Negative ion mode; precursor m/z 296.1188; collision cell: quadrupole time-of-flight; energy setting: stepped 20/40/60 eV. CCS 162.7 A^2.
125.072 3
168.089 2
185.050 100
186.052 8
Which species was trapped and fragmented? [M-H]-. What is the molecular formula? C12H19N5O2S. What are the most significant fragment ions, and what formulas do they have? 185.050 C6H9N4OS-. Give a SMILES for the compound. n1nc(SC(C)C(=O)NCC=C)n(C2CCOCC2)n1.
